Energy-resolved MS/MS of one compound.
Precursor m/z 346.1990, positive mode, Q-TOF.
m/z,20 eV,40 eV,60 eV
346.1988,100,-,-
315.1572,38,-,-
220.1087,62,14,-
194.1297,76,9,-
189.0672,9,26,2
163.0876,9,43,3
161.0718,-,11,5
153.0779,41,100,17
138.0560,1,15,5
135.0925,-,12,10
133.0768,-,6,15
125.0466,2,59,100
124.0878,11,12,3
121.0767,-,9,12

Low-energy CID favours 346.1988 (C16H24N7O2+), whereas high-energy CID favours 125.0466 (C4H5N4O+).
adduct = [M+H]+
fragments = 315.1572 C15H19N6O2+; 220.1087 C11H14N3O2+; 194.1297 C10H16N3O+; 189.0672 C10H9N2O2+; 163.0876 C9H11N2O+; 161.0718 C9H9N2O+; 153.0779 C6H9N4O+; 138.0560 C7H8NO2+
formula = C16H23N7O2
smiles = CCn1nc(C)nc1NC(=O)C1CCC(=O)N(C)C1c1nccn1C
